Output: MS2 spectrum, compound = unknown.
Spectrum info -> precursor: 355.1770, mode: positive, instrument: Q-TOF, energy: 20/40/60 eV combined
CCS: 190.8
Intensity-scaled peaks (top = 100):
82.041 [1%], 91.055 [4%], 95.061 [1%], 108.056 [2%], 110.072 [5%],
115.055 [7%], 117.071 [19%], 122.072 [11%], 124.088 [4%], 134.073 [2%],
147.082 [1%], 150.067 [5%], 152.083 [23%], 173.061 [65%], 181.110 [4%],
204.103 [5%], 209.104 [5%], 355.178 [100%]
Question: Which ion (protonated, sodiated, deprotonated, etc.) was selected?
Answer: [M+H]+
Question: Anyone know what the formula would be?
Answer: C19H22N4O3
Question: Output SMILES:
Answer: Cc1cc2cc(C(=O)N(C)CC3OCCC3c3ncn[nH]3)oc2cc1C
